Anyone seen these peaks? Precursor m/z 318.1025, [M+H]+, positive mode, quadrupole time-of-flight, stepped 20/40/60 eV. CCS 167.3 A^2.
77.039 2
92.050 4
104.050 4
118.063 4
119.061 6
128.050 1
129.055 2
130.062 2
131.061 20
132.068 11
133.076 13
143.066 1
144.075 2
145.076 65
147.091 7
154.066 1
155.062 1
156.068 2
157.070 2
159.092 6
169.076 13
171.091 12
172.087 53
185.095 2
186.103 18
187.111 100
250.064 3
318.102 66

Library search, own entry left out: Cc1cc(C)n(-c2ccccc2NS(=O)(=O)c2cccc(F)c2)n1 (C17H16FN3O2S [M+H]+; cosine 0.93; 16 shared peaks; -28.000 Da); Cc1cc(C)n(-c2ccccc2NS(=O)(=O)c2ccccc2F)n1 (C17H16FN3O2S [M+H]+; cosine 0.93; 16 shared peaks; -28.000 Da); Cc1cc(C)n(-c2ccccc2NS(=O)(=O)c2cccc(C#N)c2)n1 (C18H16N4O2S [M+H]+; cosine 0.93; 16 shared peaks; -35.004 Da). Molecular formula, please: C14H15N5O2S. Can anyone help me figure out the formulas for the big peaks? 186.103 C11H12N3+, 172.087 C10H10N3+, 169.076 C11H9N2+. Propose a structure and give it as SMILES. Cc1cc(C)n(-c2ccccc2NS(=O)(=O)c2cn[nH]c2)n1.
